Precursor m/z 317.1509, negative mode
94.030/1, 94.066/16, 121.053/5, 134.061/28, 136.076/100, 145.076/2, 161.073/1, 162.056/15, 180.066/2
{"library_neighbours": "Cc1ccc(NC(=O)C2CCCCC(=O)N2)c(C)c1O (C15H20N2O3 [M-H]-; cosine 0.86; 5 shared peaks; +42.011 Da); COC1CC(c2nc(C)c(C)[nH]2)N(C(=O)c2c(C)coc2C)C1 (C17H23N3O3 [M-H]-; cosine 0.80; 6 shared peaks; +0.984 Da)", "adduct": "[M-H]-", "formula": "C17H22N2O4", "precursor_ion": "C17H21N2O4-", "smiles": "Cc1cc(C)c(CC(=O)NC2CC3CC(C(=O)O)CC32)c(=O)[nH]1", "instrument": "Bruker timsTOF Pro 2", "collision_energy": "60 eV", "ccs": "172.1"}
